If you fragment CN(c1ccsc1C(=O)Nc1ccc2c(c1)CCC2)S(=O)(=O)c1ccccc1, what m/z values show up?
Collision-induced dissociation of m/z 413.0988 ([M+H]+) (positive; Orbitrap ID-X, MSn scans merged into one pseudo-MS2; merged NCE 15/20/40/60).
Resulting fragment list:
51.023,4; 77.038,52 C6H5+; 85.010,5 C4H5S+;
91.054,4 C7H7+; 95.049,42; 105.033,4;
105.044,13; 110.006,8 C5H4NS+; 112.021,10 C5H6NS+;
113.029,14 C5H7NS+; 133.088,14 C9H11N+; 138.001,4 C6H4NOS+;
140.016,43 C6H6NOS+; 141.000,43 C6H5O2S+; 216.048,19 C12H10NOS+;
252.015,6 C11H10NO2S2+; 254.030,8 C11H12NO2S2+; 272.098,26 C15H16N2OS+;
280.010,100 C12H10NO3S2+; 413.098,6 C21H21N2O3S2+
